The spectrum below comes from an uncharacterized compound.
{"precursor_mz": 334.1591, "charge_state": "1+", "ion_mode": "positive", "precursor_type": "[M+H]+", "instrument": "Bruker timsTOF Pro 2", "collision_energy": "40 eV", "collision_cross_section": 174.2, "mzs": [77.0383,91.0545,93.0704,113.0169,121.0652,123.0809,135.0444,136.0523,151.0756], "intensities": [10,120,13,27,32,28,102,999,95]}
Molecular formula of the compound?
C17H23N3O2S
Structural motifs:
methoxy; secondary amine; aniline nitrogen; benzene ring; piperidine; thiazole
Give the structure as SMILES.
COc1cccc(CNC2CCN(c3nccs3)CC2)c1OC
